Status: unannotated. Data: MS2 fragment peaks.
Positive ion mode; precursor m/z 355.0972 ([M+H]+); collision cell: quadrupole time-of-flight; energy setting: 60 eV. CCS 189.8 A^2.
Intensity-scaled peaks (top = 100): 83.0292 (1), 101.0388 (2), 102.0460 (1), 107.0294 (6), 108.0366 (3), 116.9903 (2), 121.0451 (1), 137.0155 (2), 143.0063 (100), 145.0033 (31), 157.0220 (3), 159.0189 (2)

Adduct [M+H]+ -> M = 355.0972 - 1.0073 = 354.0899 Da
121 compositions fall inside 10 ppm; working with C15H16ClFN4O3 (+1.2 ppm; RDBE 9).
Fragments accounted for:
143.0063 C7H5ClF+, loss of C8H12N4O3
108.0366 C7H5F+, loss of C8H12ClN4O3
107.0294 C7H4F+, loss of C8H13ClN4O3
All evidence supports C15H16ClFN4O3 with the connectivity n1nc(C(=O)O)cn1CC(=O)NC(c1ccc(Cl)cc1F)C(C)C.
